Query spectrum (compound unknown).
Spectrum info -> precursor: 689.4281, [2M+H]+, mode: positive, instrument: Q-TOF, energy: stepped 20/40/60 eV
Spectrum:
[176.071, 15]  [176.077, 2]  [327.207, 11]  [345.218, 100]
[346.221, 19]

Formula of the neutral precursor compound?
C20H28N2O3
Annotation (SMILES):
CC(=O)NCc1cccc(C(=O)N2CCC3(CCC(O)CC3)CC2)c1
